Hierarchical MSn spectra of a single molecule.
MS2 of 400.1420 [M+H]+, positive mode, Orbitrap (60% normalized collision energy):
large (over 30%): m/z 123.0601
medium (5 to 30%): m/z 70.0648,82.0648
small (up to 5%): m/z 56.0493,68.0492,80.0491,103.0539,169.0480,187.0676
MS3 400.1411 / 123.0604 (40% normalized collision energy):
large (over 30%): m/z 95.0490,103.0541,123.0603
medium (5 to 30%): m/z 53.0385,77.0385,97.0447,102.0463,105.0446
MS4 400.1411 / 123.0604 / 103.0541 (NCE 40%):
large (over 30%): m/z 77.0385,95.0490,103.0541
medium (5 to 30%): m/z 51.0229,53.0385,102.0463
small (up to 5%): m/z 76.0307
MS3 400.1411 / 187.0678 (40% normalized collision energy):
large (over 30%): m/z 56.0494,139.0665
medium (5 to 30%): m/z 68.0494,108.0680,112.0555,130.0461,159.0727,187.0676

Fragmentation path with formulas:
C17H21F3N5OS+, minus C9H13F2N5OS gives C8H8F+, minus FH gives C8H7+
MolecularFormula: C17H20F3N5OS
Translate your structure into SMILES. CSCc1cc(F)ccc1CNC(=O)c1nnn(C2CCNC2)c1C(F)F
